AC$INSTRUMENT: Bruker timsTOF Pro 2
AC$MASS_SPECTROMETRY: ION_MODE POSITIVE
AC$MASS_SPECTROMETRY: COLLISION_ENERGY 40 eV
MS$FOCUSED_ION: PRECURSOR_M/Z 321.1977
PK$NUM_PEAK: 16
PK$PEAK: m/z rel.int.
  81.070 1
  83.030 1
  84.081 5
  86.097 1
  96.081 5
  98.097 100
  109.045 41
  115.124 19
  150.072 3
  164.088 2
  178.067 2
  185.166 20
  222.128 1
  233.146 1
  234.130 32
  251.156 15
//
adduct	[M+H]+
formula	C18H25FN2O2
smiles	c1c(F)cccc1CC(=O)N1CCCC(CNC(=O)C(C)C)C1
name	N-({1-[2-(3-fluorophenyl)acetyl]piperidin-3-yl}methyl)-2-methylpropanamide
